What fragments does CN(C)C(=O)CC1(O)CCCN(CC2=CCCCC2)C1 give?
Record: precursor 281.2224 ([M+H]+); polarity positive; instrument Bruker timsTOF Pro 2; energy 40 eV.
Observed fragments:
+ (<5%): [80.0517 / 72.0449 / 100.0762]
++ (5-30%): [124.0766 / 190.1604 / 169.1344 / 152.1077 / 140.1082 / 93.0704 / 123.0683]
+++ (>30%): [96.0816 / 95.0860]
